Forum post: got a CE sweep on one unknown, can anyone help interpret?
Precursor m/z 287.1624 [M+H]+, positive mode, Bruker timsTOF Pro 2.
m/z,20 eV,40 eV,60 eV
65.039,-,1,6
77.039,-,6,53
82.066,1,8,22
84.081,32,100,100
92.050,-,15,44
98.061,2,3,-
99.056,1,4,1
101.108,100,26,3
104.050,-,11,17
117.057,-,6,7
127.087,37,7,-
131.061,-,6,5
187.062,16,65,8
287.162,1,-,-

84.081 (C5H10N+) becomes the base peak at high energy, while 101.108 (C5H13N2+) holds that role at low energy.
1. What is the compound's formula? C14H18N6O
2. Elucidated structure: CC1C(N)CCN1C(=O)Nc1cnn(-c2ccccc2)n1
